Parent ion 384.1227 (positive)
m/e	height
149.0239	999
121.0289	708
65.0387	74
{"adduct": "[M+H]+", "neutral_mass": "383.1151", "formula": "C16H21N3O6S", "groups": "amide; sulfonamide; benzene ring; piperazine; morpholine", "smiles": "O=C(c1ccc2c(c1)OCO2)N1CCN(S(=O)(=O)N2CCOCC2)CC1", "name": "4-{[4-(1,3-dioxaindane-5-carbonyl)piperazin-1-yl]sulfonyl}morpholine", "instrument": "Bruker timsTOF Pro 2", "collision_energy": "60 eV", "ccs": "186.9"}
